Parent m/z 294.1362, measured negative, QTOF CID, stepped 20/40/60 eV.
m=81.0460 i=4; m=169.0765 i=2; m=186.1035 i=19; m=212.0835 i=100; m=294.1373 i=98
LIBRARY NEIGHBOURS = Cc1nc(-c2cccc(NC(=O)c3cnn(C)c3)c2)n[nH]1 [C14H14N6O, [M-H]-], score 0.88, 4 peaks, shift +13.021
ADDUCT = [M-H]-
CANDIDATE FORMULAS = C16H17N5O (+0.6 ppm), C13H26FNOS2 (-1.7 ppm), C11H23FN3O3P (-8.9 ppm); 20 CHNOPSFCl formulas within 10 ppm
FORMULA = C16H17N5O
PRECURSOR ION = C16H16N5O-
FRAGMENTS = 212.0835 C12H10N3O-, 186.1035 C11H12N3-, 81.0460 C4H5N2-
GROUPS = amide; benzene ring; imidazole; pyrazole
SMILES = Cc1nc(-c2cccc(NC(=O)c3cnn(C)c3)c2)[nH]c1C
